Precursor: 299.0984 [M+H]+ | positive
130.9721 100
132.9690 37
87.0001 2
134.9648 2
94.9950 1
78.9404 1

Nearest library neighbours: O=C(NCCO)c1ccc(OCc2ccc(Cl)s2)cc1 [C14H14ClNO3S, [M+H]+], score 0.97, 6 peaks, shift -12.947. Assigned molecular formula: C14H19ClN2OS. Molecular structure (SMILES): O=C(NC1CCN(Cc2ccc(Cl)s2)CC1)C1CC1. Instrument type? Bruker timsTOF Pro 2. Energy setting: 40 eV. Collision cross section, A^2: 167.5.
